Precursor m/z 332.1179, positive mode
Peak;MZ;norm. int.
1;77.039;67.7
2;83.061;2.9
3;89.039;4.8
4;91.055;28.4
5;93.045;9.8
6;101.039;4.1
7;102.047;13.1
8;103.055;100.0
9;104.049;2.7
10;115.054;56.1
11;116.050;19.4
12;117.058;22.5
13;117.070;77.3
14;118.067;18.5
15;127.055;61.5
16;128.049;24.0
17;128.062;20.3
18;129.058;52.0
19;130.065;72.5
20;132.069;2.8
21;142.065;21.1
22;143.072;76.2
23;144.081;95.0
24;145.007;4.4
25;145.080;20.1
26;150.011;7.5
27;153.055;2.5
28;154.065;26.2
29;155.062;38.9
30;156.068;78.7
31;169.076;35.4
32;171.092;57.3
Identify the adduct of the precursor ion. [M+H]+. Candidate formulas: C15H17N5O2S (+1.0 ppm), C10H18ClN9S (+3.6 ppm), C17H15F2N3O2 (-7.9 ppm), C18H19FNO2P (-9.4 ppm); 57 CHNOPSFCl formulas within 10 ppm. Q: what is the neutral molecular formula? C15H17N5O2S. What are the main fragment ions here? 156.068 C10H8N2+, 103.055 C8H7+, 77.039 C6H5+. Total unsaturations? 10. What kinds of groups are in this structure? sulfonamide, benzene ring, pyrazole. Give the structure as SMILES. CC(NS(=O)(=O)c1cnn(C)c1)c1cccc(-n2cccn2)c1. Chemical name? 1-methyl-N-{1-[3-(1H-pyrazol-1-yl)phenyl]ethyl}-1H-pyrazole-4-sulfonamide. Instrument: Bruker timsTOF Pro 2. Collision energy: 60 eV. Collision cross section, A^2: 172.0.
